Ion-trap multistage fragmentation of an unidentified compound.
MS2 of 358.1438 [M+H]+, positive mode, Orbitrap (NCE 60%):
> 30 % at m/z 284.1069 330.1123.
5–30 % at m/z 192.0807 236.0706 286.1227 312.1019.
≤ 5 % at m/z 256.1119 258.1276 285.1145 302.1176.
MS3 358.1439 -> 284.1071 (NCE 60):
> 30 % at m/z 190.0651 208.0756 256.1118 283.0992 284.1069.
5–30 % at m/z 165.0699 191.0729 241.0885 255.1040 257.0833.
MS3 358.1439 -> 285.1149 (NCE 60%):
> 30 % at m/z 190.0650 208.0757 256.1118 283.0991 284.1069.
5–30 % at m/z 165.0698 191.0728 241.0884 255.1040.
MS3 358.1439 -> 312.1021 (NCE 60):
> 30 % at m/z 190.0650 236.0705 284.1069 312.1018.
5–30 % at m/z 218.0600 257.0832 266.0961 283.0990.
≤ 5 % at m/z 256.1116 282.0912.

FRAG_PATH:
C23H20NO3+ -(C3H6O2)-> C20H14NO+
C23H20NO3+ -(C3H5O2)-> C20H15NO+
C23H20NO3+ -(C2H6O)-> C21H14NO2+
Formula: C23H19NO3
Smiles: c1cccc(-c2cc(CC(=O)OCC)c3c(ccc4ccccc43)n2)c1O
